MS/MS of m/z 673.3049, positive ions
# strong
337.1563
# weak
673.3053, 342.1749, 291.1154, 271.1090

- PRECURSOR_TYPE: [2M+H]+
- Exact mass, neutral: 336.1485
- Best-fit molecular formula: C17H21FN2O4
- Formula, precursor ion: C34H43F2N4O8+
- What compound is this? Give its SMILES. CCOC(=O)c1cc(NC(=O)C2CCN(C)C(=O)C2)c(F)cc1C
- Instrument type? Bruker timsTOF Pro 2
- Collision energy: 20 eV
- CCS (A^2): 242.8
